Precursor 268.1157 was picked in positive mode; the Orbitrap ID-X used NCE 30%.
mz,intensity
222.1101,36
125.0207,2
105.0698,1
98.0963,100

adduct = [M+H]+
formula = C11H16F3NO3
fragments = 222.1101 C10H15F3NO+, 98.0963 C6H12N+
smiles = CC1(C(=O)O)CCCN(C(=O)CCC(F)(F)F)C1
name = 3-methyl-1-(4,4,4-trifluorobutanoyl)piperidine-3-carboxylic acid
